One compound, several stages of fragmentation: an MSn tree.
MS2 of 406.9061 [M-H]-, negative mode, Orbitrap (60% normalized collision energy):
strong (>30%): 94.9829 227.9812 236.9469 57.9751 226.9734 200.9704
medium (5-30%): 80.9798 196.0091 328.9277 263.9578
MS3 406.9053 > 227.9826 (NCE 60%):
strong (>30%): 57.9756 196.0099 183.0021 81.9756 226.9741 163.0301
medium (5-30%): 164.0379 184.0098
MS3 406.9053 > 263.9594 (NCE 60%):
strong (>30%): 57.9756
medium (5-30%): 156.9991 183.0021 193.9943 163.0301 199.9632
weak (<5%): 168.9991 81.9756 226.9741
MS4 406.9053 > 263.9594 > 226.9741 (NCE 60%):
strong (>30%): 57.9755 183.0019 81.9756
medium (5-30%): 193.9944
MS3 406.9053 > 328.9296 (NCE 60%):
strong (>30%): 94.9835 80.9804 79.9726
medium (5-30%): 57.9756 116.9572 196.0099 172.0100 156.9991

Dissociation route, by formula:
C12H8ClN2O4S4- -(CH2O2S)-> C11H6ClN2O2S3-
Assigned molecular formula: C12H9ClN2O4S4. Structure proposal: CS(=O)(=O)c1nc2ccc(NS(=O)(=O)c3ccc(Cl)s3)cc2s1. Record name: 5-CHLORO-N-(2-METHANESULFONYL-1,3-BENZOTHIAZOL-6-YL)THIOPHENE-2-SULFONAMIDE.
